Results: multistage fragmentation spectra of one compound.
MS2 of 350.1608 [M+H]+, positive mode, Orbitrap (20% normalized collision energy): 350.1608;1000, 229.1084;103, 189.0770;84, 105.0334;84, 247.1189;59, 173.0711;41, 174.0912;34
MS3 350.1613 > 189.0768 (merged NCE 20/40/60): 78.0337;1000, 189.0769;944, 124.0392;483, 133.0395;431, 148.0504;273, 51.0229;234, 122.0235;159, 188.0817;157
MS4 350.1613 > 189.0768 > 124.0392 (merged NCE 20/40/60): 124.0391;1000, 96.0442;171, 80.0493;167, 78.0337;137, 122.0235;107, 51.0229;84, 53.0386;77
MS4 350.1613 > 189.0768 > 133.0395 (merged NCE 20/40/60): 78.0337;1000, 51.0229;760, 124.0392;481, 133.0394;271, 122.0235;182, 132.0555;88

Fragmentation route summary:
C19H20N5O2+ -(C10H11NO)-> C9H9N4O+ -(C2H4N2)-> C7H5N2O+
FORMULA	C19H19N5O2
SMILES	Cc1noc(-c2cccnc2N2CCC(NC(=O)c3ccccc3)C2)n1
